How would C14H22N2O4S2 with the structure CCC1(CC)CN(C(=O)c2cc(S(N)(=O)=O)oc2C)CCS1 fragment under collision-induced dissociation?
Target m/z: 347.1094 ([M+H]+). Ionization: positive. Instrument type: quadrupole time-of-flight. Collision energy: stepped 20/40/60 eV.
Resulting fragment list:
       M/Z  INTENSITY        Ion
  128.9645        3.5    C4HO3S+
  188.0018      100.0  C6H6NO4S+
  248.0051        4.1 C8H10NO4S2+
  265.0315        4.5 C8H13N2O4S2+
  287.1064        6.1 C12H19N2O4S+
  347.1100       56.5 C14H23N2O4S2+
Ion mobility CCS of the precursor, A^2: 181.9
